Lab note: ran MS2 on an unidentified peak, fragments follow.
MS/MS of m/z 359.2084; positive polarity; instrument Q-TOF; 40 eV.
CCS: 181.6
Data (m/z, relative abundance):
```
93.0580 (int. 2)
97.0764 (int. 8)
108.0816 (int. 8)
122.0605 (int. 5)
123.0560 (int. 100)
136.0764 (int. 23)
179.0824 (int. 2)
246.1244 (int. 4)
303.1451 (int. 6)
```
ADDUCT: [M+H]+
NEUTRAL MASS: 358.2005
PRECURSOR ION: C19H27N4O3+
FRAGMENTS: 303.1451 C15H19N4O3+; 246.1244 C13H16N3O2+; 136.0764 C8H10NO+; 123.0560 C6H7N2O+; 122.0605 C7H8NO+; 108.0816 C7H10N+; 97.0764 C5H9N2+
NEUTRAL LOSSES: C4H8 (butene) to 303.1451
FORMULA: C19H26N4O3
RDBE: 9
GROUPS: amide; benzene ring; pyrazole
SMILES: Cc1cc(OCC(N)=O)ccc1NC(=O)c1c(C)nn(C(C)(C)C)c1C
